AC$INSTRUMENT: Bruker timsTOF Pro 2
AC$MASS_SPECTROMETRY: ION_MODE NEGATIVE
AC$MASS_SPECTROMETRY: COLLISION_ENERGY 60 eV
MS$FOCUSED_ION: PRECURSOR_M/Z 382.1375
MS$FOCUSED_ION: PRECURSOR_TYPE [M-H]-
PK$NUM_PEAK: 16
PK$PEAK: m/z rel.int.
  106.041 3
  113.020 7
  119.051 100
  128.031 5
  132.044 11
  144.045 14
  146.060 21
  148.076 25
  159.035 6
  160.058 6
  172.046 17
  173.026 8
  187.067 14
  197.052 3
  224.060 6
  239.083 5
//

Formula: C21H19F2N3O2
Rdbe: 13
Groups: amide; phenol; benzene ring; pyrazole; aryl fluoride
Smiles: Cc1nn(-c2ccc(F)cc2F)c(C)c1C(=O)N1CCc2ccc(O)cc2C1
